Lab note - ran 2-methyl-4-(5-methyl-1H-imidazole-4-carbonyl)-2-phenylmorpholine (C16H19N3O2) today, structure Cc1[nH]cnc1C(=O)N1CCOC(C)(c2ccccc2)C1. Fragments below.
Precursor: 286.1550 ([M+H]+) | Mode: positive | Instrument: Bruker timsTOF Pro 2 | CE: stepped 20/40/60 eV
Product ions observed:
strong (>30%): 178.1235 [C11H16NO+] 152.0825 [C7H10N3O+] 109.0402 [C5H5N2O+]
medium (5-30%): 286.1559 [C16H20N3O2+] 160.1128 [C11H14N+] 117.0705 [C9H9+] 115.0548 [C9H7+] 91.0547 [C7H7+]
Collision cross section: 165.3
